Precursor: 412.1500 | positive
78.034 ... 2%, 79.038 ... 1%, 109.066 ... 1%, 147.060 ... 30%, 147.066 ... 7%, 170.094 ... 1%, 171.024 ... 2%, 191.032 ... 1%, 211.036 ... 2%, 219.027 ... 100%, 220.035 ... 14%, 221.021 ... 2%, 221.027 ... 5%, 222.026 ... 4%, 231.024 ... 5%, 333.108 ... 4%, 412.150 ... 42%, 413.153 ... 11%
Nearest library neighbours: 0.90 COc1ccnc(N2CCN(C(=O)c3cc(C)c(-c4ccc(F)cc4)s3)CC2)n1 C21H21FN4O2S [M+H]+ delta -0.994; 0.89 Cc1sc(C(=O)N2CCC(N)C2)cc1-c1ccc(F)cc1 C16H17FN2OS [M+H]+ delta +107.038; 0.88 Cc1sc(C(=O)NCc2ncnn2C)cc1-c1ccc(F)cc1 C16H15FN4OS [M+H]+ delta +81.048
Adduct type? [M+H]+
Which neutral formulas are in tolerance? C10H25F3N7O3PS (-0.5 ppm), C21H27ClFNO2S (-1.9 ppm), C22H22FN3O2S (+2.5 ppm); 158 CHNOPSFCl formulas within 10 ppm
Composition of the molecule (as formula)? C22H22FN3O2S
Substructures: amide, methoxy, benzene ring, pyridine, piperazine, thiophene, aryl fluoride
Assigned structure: COc1ccnc(N2CCN(C(=O)c3cc(C)c(-c4ccc(F)cc4)s3)CC2)c1
Instrument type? Bruker timsTOF Pro 2
Energy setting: 20/40/60 eV combined
CCS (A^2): 197.6
